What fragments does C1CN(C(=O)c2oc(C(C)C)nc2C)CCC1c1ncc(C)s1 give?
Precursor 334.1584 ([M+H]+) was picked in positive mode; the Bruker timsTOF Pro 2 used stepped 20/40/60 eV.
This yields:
209.0749 100
124.0762 30
334.1590 24
166.0689 20
152.0710 10
96.0813 10
184.1341 8
151.0451 5
